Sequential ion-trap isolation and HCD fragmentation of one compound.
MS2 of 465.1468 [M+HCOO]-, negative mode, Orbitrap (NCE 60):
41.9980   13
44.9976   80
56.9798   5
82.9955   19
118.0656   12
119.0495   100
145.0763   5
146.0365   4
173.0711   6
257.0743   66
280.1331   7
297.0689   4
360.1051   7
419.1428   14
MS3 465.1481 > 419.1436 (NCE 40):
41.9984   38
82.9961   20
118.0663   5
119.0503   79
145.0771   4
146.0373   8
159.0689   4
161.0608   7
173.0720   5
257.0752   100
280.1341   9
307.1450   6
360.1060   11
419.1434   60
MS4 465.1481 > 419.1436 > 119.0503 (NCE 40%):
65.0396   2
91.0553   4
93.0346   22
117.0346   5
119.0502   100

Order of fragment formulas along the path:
C25H25N2O5S- -(CH2O2)-> C24H23N2O3S- -(C16H16N2O2S)-> C8H7O-
1. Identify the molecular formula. C24H24N2O3S
2. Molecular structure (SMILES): COc1ccc(CCC(=O)Nc2ccc3c(c2)CN(C(=O)c2cccs2)CC3)cc1
